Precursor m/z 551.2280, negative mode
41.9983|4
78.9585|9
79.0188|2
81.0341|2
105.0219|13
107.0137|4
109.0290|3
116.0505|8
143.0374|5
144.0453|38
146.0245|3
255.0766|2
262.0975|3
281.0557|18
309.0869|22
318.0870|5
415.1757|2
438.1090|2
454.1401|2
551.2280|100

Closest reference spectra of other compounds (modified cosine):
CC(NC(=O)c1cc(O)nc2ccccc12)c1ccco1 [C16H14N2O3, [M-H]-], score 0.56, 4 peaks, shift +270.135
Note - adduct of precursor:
[M-H]-
Uncharged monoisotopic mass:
552.2373
Empirical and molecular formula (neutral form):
C32H32N4O5
Diagnostic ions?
41.9983 = cyanate
Ring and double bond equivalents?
19
Annotation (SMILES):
Cc1ccc(NC(=O)c2ccc3c(c2)OCCO3)cc1NC(=O)c1ccc2nc(OCCN3CCCC3)ccc2c1
MS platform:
Orbitrap ID-X, MSn scans merged into one pseudo-MS2
Energy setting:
stepped or merged NCE 20/40/60
